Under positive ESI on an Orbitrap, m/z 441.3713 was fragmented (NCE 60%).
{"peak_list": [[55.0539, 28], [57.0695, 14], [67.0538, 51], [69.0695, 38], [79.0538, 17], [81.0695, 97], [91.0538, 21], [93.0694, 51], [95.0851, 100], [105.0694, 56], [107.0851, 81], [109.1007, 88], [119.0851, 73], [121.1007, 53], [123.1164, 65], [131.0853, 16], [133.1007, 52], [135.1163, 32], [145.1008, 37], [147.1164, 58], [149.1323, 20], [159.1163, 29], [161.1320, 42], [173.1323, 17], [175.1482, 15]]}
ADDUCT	[M+H-2H2O]+
FORMULA	C30H52O4
SMILES	CC(C)=CCCC(C)(O)C1CCC2(C)C1C(O)CC1C3(C)CCC(O)C(C)(C)C3C(O)CC12C
NAME	Protopanaxatriol
